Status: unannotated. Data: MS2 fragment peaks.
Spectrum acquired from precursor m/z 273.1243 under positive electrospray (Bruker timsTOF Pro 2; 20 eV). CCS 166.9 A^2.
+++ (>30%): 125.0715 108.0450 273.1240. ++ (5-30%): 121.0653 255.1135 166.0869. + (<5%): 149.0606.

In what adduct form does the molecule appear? [M+H]+
Exact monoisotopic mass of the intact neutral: 272.1161
What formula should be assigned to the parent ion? C15H17N2O3+
Major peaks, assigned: 125.0715 C6H9N2O+; 121.0653 C8H9O+; 108.0450 C6H6NO+
Calculated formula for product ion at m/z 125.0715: C6H9N2O+
Product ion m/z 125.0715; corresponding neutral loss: C9H8O2
Q: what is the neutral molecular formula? C15H16N2O3
What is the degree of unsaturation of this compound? 9
Elucidated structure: COc1cccc(CC(=O)NCc2ncccc2O)c1
